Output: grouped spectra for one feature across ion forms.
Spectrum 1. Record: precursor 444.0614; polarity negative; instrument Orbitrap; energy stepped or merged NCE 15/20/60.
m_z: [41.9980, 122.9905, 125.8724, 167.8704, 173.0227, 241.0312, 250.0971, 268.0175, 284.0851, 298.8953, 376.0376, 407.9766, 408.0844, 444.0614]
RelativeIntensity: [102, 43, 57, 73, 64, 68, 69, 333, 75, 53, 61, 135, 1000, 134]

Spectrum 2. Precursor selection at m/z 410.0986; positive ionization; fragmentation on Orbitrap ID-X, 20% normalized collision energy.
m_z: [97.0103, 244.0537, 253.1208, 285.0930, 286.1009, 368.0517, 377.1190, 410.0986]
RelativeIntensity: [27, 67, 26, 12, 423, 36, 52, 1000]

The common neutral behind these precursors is 409.0920 from 444.0614 as [M+Cl]-; 409.0913 from 410.0986 as [M+H]+.
{"formula": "C21H19N3O2S2", "fragments": "from the [M+H]+ precursor, 377.1190 C21H19N3O2S+, 368.0517 C18H14N3O2S2+, 286.1009 C15H16N3OS+, 244.0537 C12H10N3OS+", "smiles": "CC(C)N1C(=O)c2cccnc2Sc2cc(NC(=O)Cc3ccsc3)ccc21"}
